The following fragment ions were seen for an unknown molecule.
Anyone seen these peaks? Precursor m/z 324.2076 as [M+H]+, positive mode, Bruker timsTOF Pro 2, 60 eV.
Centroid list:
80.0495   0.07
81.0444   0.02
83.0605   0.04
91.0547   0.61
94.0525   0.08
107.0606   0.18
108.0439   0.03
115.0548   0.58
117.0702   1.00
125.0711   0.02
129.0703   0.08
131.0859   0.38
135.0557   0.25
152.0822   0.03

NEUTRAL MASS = 323.1998
PRECURSOR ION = C20H26N3O+
FORMULA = C20H25N3O
RDBE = 10
GROUPS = amide, benzene ring, pyrimidine
NAME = N-{7,7-dimethyl-6,7,8,9-tetrahydro-5H-benzo[7]annulen-5-yl}-3-(pyrimidin-5-yl)propanamide
SMILES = CC1(C)CCc2ccccc2C(NC(=O)CCc2cncnc2)C1
